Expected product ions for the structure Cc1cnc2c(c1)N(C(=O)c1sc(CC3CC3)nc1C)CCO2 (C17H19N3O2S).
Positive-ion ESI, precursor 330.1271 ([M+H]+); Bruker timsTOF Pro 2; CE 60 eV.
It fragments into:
180.0481	14
152.0533	100
151.0870	7
149.0714	13
126.0016	17
123.0681	10
122.0604	5
119.0725	5
118.0655	6
111.0142	5
109.0529	18
108.0814	59
108.0450	6
94.0658	11
80.0502	14
70.9959	22
